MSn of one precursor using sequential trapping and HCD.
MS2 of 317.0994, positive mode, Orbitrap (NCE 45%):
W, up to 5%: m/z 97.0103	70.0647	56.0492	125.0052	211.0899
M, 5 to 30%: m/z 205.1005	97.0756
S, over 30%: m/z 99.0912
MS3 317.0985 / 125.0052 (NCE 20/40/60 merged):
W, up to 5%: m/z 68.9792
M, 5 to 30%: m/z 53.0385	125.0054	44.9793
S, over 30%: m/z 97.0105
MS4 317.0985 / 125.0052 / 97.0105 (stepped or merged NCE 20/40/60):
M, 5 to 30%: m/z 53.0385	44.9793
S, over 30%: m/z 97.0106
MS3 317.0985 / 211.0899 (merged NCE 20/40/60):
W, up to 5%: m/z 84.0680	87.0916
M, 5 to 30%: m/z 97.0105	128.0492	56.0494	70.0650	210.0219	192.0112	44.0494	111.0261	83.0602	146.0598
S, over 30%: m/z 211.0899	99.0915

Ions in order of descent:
C13H21N2O3S2+, minus C7H16N2O2S gives C6H5OS+, minus CO gives C5H5S+
C13H21N2O3S2+, minus C3H6O2S gives C10H15N2OS+
What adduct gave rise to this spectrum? [M+H]+. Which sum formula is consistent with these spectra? C13H20N2O3S2. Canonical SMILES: CCCS(=O)(=O)N1CCN(CC(=O)c2cccs2)CC1.
